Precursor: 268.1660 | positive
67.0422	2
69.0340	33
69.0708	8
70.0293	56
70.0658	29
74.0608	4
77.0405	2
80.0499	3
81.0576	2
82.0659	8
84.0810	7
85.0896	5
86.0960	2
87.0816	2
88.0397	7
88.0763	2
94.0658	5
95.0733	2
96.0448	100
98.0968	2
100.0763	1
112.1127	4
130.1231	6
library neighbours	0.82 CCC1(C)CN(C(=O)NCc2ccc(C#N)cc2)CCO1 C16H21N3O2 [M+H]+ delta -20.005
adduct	[M+H]+
formula	C13H21N3O3
smiles	CCC1(C)CN(C(=O)NCc2ncoc2C)CCO1
instrument	Bruker timsTOF Pro 2
collision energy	60 eV
ccs	163.1
